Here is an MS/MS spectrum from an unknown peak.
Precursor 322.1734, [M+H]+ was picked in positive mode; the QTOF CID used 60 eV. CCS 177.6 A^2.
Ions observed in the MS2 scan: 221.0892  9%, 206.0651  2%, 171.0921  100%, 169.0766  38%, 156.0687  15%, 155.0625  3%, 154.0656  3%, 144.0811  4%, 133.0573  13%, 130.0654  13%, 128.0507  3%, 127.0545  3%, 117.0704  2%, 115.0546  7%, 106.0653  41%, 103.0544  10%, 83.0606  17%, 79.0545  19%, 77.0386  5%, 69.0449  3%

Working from [M+H]+: M = 322.1734 - 1.0073 = 321.1661 Da.
Formula: C17H21F2N3O, +2.7 ppm, RDBE 8 (one of 25 candidates at 10 ppm).
Annotated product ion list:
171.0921 C11H11N2+, loss of C6H11F2NO
169.0766 C11H9N2+, loss of C6H13F2NO
106.0653 C7H8N+, loss of C10H14F2N2O
83.0606 C4H7N2+, loss of C13H15F2NO
79.0545 C6H7+, loss of C11H15F2N3O
Fragment-to-structure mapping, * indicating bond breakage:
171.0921 *C(Cc1nccn1*)c1ccccc1
169.0766 *C(Cc1nccn1*)c1ccccc1
106.0653 *NC(*)c1ccccc1
83.0606 *Cc1nccn1*
Formula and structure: C17H21F2N3O; C(CCC)C(=O)NC(Cc1nccn1C(F)F)c1ccccc1
